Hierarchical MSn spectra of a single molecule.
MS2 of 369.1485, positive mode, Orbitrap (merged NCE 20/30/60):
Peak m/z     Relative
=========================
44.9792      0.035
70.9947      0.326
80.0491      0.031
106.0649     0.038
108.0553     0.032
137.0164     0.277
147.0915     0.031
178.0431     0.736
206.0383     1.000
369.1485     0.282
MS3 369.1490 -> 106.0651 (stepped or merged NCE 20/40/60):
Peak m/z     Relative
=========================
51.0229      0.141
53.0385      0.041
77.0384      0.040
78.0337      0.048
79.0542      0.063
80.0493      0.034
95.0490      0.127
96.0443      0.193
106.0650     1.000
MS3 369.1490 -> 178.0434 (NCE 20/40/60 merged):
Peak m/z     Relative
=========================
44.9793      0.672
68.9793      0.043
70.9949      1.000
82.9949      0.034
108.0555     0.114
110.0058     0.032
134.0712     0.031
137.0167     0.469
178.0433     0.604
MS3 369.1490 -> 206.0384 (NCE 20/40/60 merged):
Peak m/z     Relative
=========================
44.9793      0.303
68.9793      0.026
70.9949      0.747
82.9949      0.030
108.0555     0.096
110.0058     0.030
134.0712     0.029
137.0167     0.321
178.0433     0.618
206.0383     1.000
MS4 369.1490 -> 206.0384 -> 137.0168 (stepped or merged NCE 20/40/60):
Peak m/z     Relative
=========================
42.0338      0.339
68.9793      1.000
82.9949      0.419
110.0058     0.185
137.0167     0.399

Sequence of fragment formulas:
C18H21N6OS+ -(C11H13N5OS)-> C7H8N+
C18H21N6OS+ -(C10H13N3O)-> C8H8N3S+
C18H21N6OS+ -(C9H13N3)-> C9H8N3OS+ -(C3H3NO)-> C6H5N2S+
adduct: [M+H]+
formula: C18H20N6OS
smiles: Cc1nc(-c2cnn(C)c2)sc1C(=O)N1CCNCC1c1cccnc1
